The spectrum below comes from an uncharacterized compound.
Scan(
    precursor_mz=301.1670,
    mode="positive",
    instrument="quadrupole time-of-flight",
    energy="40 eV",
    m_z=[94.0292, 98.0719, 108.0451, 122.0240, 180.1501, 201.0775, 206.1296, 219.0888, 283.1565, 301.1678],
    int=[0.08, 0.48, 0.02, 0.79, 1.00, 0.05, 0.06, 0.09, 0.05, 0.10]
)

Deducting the [M+H]+ adduct from the precursor gives 301.1670 - 1.0073 = 300.1597 Da.
Of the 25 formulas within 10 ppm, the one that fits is C16H20N4O2 (+3.7 ppm, RDBE 9).
Assigned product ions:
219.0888 C10H11N4O2+, loss of C6H10
180.1501 C10H18N3+, loss of C6H3NO2
122.0240 C6H4NO2+, loss of C10H17N3
98.0719 C4H8N3+, loss of C12H13NO2
94.0292 C5H4NO+, loss of C11H17N3O
Fragments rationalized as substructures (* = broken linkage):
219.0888 *c1cc(NC(=O)c2cccnc2O)n(C)n1
180.1501 *Nc1cc(C2CCCCC2)nn1C
122.0240 *C(=O)c1cccnc1O
98.0719 *Nc1cc(*)nn1C
Structure: Cn1nc(C2CCCCC2)cc1NC(=O)c1cccnc1O (C16H20N4O2).
